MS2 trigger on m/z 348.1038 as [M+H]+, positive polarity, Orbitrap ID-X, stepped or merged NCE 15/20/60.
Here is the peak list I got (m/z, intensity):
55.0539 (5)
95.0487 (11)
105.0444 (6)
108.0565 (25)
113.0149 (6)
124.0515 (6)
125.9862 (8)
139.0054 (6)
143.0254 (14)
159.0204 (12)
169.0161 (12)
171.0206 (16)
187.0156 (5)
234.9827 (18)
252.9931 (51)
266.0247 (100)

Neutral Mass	347.0958
Precursor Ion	C15H23ClNO4S+
Fragments	266.0247 C9H13ClNO4S+, 234.9827 C8H8ClO4S+, 171.0206 C8H8ClO2+
Formula	C15H22ClNO4S
Rdbe	5
Groups	methoxy, sulfonamide, benzene ring, aryl chloride
Smiles	COc1cc(S(=O)(=O)N(C)C2CCCCC2)c(OC)cc1Cl
Name	4-chloro-N-cyclohexyl-2,5-dimethoxy-N-methylbenzenesulfonamide
